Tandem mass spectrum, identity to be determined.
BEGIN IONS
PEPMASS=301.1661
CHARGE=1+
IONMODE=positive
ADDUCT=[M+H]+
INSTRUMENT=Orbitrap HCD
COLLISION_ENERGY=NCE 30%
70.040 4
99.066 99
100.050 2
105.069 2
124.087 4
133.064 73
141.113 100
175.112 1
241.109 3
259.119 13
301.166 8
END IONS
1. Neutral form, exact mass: 300.1586
2. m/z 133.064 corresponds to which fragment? C9H9O+
3. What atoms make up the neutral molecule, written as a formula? C16H20N4O2
4. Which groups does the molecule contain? amide, benzene ring
5. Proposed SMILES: CC(C)n1cnnc1CNC(=O)C1CCOc2ccccc21
